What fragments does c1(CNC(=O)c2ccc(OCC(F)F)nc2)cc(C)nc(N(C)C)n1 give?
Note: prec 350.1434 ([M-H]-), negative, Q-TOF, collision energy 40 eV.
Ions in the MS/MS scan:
m/e | 76.018 | 93.022 | 94.034 | 118.029 | 118.033 | 135.018 | 158.039 | 158.044 | 191.094 | 191.096 | 285.124
intensity | 51 | 79 | 6 | 100 | 38 | 15 | 13 | 90 | 8 | 6 | 5
